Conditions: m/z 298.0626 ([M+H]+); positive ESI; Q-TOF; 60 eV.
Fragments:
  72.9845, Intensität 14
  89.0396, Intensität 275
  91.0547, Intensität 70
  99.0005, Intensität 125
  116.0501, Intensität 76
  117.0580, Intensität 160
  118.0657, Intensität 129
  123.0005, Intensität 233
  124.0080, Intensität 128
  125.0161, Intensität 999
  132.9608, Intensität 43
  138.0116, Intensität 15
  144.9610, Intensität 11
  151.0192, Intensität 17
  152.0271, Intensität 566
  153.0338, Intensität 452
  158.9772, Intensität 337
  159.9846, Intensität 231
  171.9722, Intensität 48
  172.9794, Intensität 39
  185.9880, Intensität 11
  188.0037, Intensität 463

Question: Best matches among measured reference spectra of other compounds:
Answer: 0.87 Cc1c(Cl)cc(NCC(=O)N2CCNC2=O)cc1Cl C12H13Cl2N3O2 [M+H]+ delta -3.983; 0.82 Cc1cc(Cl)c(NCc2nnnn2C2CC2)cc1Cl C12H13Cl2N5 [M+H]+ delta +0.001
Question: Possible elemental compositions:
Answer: C16H12NO3P (-0.5 ppm), C12H13Cl2N5 (+1.8 ppm), C11H7N9S (+2.7 ppm), C9H9FN7O2P (+4.7 ppm), C10H14F3N3S2 (-9.4 ppm); 55 CHNOPSFCl formulas within 10 ppm
Question: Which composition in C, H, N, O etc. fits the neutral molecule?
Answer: C12H13Cl2N5
Question: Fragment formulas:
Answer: 188.0037 C8H8Cl2N+, 159.9846 C7H6Cl2+, 158.9772 C7H5Cl2+, 153.0338 C8H8ClN+, 152.0271 C8H7ClN+, 125.0161 C7H6Cl+, 123.0005 C7H4Cl+, 89.0396 C7H5+
Question: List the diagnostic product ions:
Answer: 125.0161 = chlorobenzyl
Question: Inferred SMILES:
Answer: Cc1c(Cl)cc(NCc2nnnn2C2CC2)cc1Cl
